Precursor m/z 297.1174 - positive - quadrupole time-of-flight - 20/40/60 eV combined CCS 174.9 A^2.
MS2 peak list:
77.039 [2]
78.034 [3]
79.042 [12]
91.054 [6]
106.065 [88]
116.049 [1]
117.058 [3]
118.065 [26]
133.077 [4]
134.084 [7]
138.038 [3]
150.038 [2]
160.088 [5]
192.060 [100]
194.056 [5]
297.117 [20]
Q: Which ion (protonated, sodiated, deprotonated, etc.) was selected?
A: [M+H]+
Q: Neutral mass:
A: 296.1096
Q: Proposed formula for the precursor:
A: C16H17N4S+
Q: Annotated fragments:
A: 192.060 C9H10N3S+, 160.088 C9H10N3+, 106.065 C7H8N+, 91.054 C7H7+, 79.042 C5H5N+
Q: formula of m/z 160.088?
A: C9H10N3+
Q: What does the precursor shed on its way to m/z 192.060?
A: C7H7N
Q: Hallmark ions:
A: 77.039 = phenyl
Q: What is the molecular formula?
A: C16H16N4S
Q: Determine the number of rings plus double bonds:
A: 11
Q: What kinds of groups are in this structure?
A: thioether; benzene ring; pyridine
Q: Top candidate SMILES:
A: c1ccc(C(C)Sc2nnc(-c3ccc(C)cc3)[nH]2)cn1
